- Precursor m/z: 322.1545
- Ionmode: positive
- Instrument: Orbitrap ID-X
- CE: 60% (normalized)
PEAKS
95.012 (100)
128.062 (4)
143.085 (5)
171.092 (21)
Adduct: [M+H]+
Candidate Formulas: C19H19N3O2 (-1.6 ppm), C13H24ClF4NO (-3.2 ppm), C12H24FN5S2 (+4.7 ppm); 17 CHNOPSFCl formulas within 5 ppm
Formula: C19H19N3O2
Precursor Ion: C19H20N3O2+
Fragments: 171.092 C11H11N2+; 95.012 C5H3O2+
Name: 3-furyl[2-(3-methylphenyl)-7,8-dihydro-4H-pyrazolo[1,5-a][1,4]diazepin-5(6H)-yl]methanone
Smiles: Cc1cccc(-c2cc3n(n2)CCCN(C(=O)c2ccoc2)C3)c1
